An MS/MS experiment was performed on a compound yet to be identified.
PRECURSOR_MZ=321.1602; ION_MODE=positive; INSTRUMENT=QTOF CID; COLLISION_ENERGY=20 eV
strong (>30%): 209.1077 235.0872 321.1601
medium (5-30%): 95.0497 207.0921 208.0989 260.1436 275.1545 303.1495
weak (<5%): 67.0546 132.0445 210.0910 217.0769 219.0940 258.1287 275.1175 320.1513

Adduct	[M+H]+
Neutral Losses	H2O (water) to 303.1495
Formula	C20H20N2O2
Name	2-cyclobutyl-2-hydroxy-N-(2-phenyl-1H-indol-3-yl)acetamide
Smiles	O=C(Nc1c(-c2ccccc2)[nH]c2ccccc12)C(O)C1CCC1
